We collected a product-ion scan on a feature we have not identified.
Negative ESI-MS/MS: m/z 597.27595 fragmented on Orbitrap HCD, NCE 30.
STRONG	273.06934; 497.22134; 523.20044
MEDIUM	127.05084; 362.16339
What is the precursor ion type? [M-H]-. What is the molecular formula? C31H42N4O6S. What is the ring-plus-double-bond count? 13. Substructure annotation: amide, ketone, phenol, carbamate, benzene ring, pyrrolidine, thiazole. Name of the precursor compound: cIAP1 ligand 1. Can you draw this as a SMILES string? CC(C(=O)NC(C(=O)N1CCCC1c1nc(C(=O)c2cccc(O)c2)cs1)C1CCCCC1)N(C)C(=O)OC(C)(C)C.
